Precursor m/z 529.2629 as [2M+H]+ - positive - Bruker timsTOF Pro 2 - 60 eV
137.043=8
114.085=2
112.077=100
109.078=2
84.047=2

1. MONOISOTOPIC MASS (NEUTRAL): 264.1274
2. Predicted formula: C14H17FN2O2
3. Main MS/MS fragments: 112.077 C6H10NO+
4. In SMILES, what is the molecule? CCN1CC(NC(=O)c2ccc(C)c(F)c2)CC1=O
